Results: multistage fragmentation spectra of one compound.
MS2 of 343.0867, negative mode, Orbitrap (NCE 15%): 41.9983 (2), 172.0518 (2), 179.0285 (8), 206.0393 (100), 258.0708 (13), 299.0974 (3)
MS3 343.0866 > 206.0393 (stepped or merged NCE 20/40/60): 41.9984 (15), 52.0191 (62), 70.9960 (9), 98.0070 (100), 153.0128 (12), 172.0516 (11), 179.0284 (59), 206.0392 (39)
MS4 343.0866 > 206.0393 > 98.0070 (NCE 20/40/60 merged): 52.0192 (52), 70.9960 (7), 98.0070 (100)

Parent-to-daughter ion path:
C16H15N4O3S- -(C7H7NO2)-> C9H8N3OS- -(C5H4N2O)-> C4H4NS-
What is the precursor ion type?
[M-H]-
Elemental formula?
C16H16N4O3S
Which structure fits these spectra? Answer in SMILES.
C(=O)(NCc1nc(C)cs1)C1CC(C(=O)O)=NN1c1ccccc1
